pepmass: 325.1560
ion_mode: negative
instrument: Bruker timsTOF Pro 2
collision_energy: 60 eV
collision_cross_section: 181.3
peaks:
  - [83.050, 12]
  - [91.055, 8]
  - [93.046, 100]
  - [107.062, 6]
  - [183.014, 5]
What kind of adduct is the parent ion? [M-H]-. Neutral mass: 326.1630. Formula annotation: C19H22N2O3. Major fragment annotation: 93.046 C5H5N2-; 91.055 C7H7-; 83.050 C5H7O-. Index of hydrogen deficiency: 10. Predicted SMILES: C1N(c2cccc(C(=O)O)n2)CCCC1(CO)Cc1ccccc1.
